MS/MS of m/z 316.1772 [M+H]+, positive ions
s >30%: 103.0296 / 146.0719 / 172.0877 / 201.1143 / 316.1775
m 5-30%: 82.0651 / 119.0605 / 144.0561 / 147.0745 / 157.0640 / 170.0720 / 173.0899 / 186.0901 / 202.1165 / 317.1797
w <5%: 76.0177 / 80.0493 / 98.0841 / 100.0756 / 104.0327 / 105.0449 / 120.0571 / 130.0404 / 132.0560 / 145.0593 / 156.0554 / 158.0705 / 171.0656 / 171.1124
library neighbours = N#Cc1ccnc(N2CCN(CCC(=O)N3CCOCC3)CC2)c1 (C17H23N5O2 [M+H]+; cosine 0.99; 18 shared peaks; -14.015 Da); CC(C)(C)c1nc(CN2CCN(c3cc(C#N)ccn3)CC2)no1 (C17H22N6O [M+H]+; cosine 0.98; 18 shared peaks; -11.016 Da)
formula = C16H21N5O2
smiles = N#Cc1ccnc(N2CCN(CC(=O)N3CCOCC3)CC2)c1
instrument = Bruker timsTOF Pro 2
collision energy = stepped 20/40/60 eV
ccs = 184.1
